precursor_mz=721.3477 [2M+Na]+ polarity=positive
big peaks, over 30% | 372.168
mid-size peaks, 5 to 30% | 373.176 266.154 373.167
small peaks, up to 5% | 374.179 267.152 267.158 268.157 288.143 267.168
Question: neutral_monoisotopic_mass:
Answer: 349.1790
Question: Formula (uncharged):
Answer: C21H23N3O2
Question: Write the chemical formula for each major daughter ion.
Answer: 372.168 C21H23N3NaO2+; 266.154 C18H20NO+
Question: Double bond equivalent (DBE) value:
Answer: 12
Question: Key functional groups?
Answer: tertiary amine, benzene ring
Question: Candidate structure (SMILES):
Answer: C(COc1ccc(C)cc1)N1Cc2ccccc2CC1c1nnc(C)o1
Question: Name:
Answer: 3-(5-methyl-1,3,4-oxadiazol-2-yl)-2-[2-(4-methylphenoxy)ethyl]-1,2,3,4-tetrahydroisoquinoline
Question: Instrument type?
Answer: Bruker timsTOF Pro 2
Question: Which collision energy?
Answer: stepped 20/40/60 eV
Question: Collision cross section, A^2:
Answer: 256.7
